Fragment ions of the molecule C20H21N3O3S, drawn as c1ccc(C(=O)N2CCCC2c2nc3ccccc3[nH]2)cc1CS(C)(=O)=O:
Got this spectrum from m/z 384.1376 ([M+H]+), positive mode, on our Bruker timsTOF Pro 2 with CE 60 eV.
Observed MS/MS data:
197.0278|15% [C9H9O3S+],
171.0925|100% [C11H11N2+],
169.0770|12% [C11H9N2+],
156.0685|60%,
118.0417|61%,
90.0470|43% [C7H6+],
89.0391|10% [C7H5+]
